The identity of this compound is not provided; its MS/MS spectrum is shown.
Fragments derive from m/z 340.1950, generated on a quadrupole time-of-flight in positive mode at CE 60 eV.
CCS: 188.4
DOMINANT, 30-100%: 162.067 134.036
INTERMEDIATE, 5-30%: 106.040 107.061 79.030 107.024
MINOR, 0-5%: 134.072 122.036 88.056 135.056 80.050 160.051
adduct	[M+H]+
neutral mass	339.1871
fragments	162.067 C8H8N3O+, 135.056 C7H7N2O+, 134.036 C6H4N3O+, 122.036 C5H4N3O+, 107.024 C5H3N2O+, 106.040 C5H4N3+, 88.056 C4H7FN+, 79.030 C4H3N2+
formula	C16H23F2N5O
rdbe	7
groups	tertiary amine; urea; piperazine; pyrimidine
smiles	CCC1CN(C(=O)Nc2cnc(C3CC3)nc2)CCN1CC(F)F
